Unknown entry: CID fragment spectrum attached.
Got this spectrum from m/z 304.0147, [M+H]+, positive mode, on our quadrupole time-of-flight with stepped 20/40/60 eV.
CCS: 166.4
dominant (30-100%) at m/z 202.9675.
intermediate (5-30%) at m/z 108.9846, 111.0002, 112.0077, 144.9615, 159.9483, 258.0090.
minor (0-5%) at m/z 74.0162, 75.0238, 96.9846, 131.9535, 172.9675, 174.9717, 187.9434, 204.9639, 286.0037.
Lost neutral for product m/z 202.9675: C4H7NO2. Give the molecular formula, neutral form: C12H11Cl2NO4. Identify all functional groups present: carboxylic acid, amide, methoxy, benzene ring, aryl chloride. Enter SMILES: c1c(C(=O)NC2(C(=O)O)CC2)cc(Cl)c(OC)c1Cl.
